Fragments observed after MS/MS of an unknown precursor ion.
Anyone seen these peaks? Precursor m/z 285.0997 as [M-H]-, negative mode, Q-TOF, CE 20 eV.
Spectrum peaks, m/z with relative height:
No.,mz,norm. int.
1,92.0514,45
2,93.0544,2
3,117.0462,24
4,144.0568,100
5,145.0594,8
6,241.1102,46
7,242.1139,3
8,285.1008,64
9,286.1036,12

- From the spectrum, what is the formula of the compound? C14H14N4O3
- DBE: 10
- Can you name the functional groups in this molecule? carboxylic acid, amide, benzene ring, pyrrolidine
- Proposed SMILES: O=C(O)C1CCN(C(=O)c2cnn(-c3ccccc3)n2)C1
